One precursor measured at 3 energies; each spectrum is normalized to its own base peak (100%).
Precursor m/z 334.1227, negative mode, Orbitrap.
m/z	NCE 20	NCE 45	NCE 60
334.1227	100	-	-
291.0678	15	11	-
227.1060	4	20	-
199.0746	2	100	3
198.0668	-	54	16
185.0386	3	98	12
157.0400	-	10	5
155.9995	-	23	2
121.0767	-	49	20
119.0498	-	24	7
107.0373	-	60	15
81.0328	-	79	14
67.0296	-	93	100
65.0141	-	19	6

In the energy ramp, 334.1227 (C16H20N3O3S-) starts as the base peak and 67.0296 (C3H3N2-) ends as it.
Question: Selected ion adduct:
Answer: [M-H]-
Question: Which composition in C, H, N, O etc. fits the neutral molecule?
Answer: C16H21N3O3S
Question: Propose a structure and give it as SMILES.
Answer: CC(C)Oc1ccccc1NS(=O)(=O)c1ccnn1C1CCC1
